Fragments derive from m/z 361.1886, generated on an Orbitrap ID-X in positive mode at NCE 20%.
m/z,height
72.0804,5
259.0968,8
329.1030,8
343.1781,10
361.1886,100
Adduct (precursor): [M+Na]+. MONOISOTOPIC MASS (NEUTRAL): 338.1994. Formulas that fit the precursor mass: C21H26N2O2 (-0.1 ppm), C16H27ClN6 (+2.4 ppm), C14H23FN8O (+4.4 ppm); 13 CHNOPSFCl formulas within 5 ppm. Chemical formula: C21H26N2O2. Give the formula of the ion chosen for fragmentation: C21H26N2NaO2+. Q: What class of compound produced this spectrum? Benzene and substituted derivatives / Diphenylmethanes. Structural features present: amide; alcohol; benzene ring; piperidine. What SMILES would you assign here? Cc1cccc(C(O)(C(=O)NN2CCCCC2)c2cccc(C)c2)c1.
